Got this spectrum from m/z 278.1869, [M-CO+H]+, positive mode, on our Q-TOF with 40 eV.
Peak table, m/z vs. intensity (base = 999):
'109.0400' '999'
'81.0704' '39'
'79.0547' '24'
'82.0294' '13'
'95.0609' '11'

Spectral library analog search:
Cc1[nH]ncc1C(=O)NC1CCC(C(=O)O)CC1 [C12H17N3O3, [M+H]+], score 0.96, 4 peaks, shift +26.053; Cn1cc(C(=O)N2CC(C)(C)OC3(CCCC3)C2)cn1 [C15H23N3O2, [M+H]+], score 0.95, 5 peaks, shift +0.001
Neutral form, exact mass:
305.1739
Formula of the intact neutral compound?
C16H23N3O3
SMILES:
CCn1cc(OC2COCC2NC(=O)C(C)=C2CCC2)cn1
